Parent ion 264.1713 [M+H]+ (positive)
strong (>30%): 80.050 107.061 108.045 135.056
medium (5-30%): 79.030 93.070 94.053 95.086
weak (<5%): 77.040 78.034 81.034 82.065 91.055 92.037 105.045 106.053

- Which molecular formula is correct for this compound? C14H21N3O2
- Hydrogen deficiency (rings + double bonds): 6
- Which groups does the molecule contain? amide; alcohol; pyrimidine
- Which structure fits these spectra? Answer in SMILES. CCc1ncncc1C(=O)NCC1CCCCC1O
- Exam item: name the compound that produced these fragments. 4-ethyl-N-{[(1R,2S)-2-hydroxycyclohexyl]methyl}pyrimidine-5-carboxamide
- Instrument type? Bruker timsTOF Pro 2
- Energy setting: 60 eV
- Collision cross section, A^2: 167.9
